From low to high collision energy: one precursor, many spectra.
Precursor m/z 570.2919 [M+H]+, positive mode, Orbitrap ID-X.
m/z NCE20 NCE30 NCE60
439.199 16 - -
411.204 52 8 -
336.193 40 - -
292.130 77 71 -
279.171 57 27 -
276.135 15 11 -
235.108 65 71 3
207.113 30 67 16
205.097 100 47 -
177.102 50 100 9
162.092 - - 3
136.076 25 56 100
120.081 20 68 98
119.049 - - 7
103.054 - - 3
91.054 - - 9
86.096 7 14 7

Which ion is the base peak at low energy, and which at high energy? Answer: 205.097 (C11H13N2O2+) and 136.076 (C8H10NO+), respectively.
Fragments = 439.199 C23H27N4O5+; 411.204 C22H27N4O4+; 336.193 C17H26N3O4+; 292.130 C14H18N3O4+; 279.171 C15H23N2O3+; 276.135 C14H18N3O3+; 235.108 C12H15N2O3+; 207.113 C11H15N2O2+
Formula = C29H39N5O7
Smiles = CC(C)CC(NC(=O)C(Cc1ccccc1)NC(=O)CNC(=O)C(C)NC(=O)C(N)Cc1ccc(O)cc1)C(=O)O
Name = DADLE
